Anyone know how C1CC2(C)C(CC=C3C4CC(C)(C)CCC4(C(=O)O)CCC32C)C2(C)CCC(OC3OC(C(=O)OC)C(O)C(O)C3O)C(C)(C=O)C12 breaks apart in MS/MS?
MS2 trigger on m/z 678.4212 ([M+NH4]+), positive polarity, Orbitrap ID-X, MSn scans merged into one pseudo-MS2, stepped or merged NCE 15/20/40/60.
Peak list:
155.0334(100)
95.0126(90)
191.0543(47)
173.0442(42)
453.3358(34)
85.0281(32)
99.0439(23)
471.3471(16)
113.0230(15)
425.3416(14)
127.0387(9)
